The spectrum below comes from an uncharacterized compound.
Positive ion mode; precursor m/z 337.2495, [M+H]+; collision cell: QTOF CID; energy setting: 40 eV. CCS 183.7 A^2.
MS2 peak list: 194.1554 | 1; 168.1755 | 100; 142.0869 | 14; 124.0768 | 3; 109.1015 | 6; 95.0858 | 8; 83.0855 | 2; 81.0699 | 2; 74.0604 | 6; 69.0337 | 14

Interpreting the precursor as [M+H]+ gives M = 337.2495 - 1.0073, i.e. 336.2422 Da.
Formula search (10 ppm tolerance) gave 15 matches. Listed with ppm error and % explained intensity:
C12H32N8OS +0.7 ppm, 97%
C19H32N2O3 +2.8 ppm, 100%
C13H33N6O2P +5.8 ppm, 97%
C12H29FN8O2 +7.4 ppm, 97%
Coverage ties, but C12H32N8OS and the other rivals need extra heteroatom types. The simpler C19H32N2O3 is right (+2.8 ppm; RDBE 5).
Explained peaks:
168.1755 C11H22N+, loss of C8H11NO3
142.0869 C7H12NO2+, loss of C12H21NO
109.1015 C8H13+, loss of C11H20N2O3
95.0858 C7H11+, loss of C12H22N2O3
74.0604 C3H8NO+, loss of C16H25NO2
69.0337 C4H5O+, loss of C15H28N2O2
The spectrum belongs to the C19H32N2O3 compound CC(O)C(NC(=O)C1CC1)C(=O)N1CCCC2(CCCCCC2)C1.
